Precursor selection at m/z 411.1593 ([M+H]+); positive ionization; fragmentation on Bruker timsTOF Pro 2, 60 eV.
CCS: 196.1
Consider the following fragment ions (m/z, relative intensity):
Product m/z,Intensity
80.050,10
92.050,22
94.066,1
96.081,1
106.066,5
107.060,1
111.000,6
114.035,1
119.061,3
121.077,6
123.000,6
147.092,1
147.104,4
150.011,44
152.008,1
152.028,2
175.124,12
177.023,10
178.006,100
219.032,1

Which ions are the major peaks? 178.006 C9H5ClNO+, 150.011 C8H5ClN+, 92.050 C6H6N+. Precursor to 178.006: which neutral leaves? C13H19N3O. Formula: C22H23ClN4O2. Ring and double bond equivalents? 13. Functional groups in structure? amide; tertiary amine; benzene ring; pyridine; piperidine; aryl chloride. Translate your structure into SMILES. Cc1onc(-c2ccccc2Cl)c1C(=O)NC1CCN(Cc2ccncc2)CC1. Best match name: 3-(2-chlorophenyl)-5-methyl-N-{1-[(pyridin-4-yl)methyl]piperidin-4-yl}-1,2-oxazole-4-carboxamide.
